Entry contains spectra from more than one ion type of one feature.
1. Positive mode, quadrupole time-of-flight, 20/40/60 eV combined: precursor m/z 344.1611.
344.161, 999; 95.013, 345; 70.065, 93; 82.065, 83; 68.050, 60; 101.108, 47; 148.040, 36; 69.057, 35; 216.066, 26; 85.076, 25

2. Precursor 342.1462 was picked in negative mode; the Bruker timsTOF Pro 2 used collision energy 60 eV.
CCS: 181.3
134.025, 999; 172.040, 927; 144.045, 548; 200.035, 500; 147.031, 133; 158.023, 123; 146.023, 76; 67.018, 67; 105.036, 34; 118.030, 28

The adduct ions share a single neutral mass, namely 343.1538 from 344.1611 as [M+H]+; 343.1535 from 342.1462 as [M-H]-.
Formula	C18H21N3O4
Fragments	from the [M+H]+ precursor, 101.108 C5H13N2+; 95.013 C5H3O2+; 82.065 C5H8N+; 70.065 C4H8N+; 68.050 C4H6N+
Smiles	CN(C(=O)COc1cccc(NC(=O)c2ccco2)c1)C1CCNC1
